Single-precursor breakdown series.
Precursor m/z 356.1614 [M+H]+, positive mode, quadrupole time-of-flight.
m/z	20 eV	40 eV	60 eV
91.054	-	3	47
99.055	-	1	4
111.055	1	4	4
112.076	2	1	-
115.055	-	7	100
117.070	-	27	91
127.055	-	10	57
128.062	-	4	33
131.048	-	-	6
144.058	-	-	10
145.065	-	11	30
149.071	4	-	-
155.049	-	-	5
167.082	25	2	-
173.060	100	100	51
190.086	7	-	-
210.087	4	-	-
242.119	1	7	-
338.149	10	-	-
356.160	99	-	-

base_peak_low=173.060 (C11H9O2+); base_peak_high=115.055 (C9H7+)
{"fragments": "173.060 C11H9O2+, 167.082 C8H11N2O2+, 145.065 C10H9O+, 128.062 C10H8+, 127.055 C10H7+, 117.070 C9H9+, 115.055 C9H7+, 91.054 C7H7+", "formula": "C19H21N3O4", "smiles": "CCc1c(C(=O)NC2COCC2Oc2cnn(C)c2)oc2ccccc12", "name": "3-ethyl-N-[(3S,4S)-4-[(1-methyl-1H-pyrazol-4-yl)oxy]oxolan-3-yl]-1-benzofuran-2-carboxamide"}
